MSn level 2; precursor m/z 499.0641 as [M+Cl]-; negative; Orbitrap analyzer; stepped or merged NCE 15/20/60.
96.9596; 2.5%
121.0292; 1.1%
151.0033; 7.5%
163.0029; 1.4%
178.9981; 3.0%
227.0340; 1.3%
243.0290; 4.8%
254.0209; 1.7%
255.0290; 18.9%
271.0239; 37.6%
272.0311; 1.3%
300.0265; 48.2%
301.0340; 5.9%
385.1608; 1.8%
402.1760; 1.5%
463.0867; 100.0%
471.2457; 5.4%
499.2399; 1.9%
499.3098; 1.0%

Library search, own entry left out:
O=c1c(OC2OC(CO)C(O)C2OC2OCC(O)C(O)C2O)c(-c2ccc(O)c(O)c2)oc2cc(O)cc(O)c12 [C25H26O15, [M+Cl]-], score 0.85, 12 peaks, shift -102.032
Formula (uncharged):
C21H20O12
For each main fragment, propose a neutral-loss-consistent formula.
463.0867 C21H19O12-, 300.0265 C15H8O7-, 271.0239 C14H7O6-
Which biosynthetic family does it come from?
Shikimates and Phenylpropanoids > Flavonoids
Report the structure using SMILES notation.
O=c1c(OC2OC(CO)C(O)C(O)C2O)c(-c2ccc(O)c(O)c2)oc2cc(O)cc(O)c12
